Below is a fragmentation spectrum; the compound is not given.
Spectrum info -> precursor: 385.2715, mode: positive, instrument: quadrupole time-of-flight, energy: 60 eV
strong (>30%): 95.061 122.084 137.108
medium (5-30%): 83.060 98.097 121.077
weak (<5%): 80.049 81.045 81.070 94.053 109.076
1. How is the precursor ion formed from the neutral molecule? [M+H]+
2. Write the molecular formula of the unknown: C21H32N6O
3. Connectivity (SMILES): CC(=O)N(Cc1cncnc1)C1CCCN(Cc2c[nH]nc2C(C)(C)C)CC1
4. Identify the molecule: N-{1-[(3-tert-butyl-1H-pyrazol-4-yl)methyl]azepan-4-yl}-N-[(pyrimidin-5-yl)methyl]acetamide
